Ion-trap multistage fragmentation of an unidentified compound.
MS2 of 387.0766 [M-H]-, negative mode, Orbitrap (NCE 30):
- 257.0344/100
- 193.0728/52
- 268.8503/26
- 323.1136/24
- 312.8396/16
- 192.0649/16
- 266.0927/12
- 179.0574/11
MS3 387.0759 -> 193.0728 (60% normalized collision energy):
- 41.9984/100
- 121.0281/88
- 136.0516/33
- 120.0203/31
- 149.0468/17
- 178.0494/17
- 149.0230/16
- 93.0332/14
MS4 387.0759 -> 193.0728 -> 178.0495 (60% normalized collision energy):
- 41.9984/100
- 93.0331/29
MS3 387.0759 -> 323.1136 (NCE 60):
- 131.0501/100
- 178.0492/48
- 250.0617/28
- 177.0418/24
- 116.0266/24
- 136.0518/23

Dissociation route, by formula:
C17H15N4O5S- -(C9H6O3S)-> C8H9N4O2- -(CH3)-> C7H6N4O2-
formula	C17H16N4O5S
smiles	Cn1c(=O)c2c(nc(S(C)(=O)=O)n2C)n(CC#Cc2cccc(O)c2)c1=O
